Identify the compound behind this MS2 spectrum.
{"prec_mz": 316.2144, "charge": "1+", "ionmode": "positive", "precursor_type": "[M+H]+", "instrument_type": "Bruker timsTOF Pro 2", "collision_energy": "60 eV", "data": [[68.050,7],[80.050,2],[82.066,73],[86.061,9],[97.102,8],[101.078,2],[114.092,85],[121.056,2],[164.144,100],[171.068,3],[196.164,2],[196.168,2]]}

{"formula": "C17H25N5O", "smiles": "COC1CC(c2nnc3cnccn23)N(CCC2CCCC2)C1"}
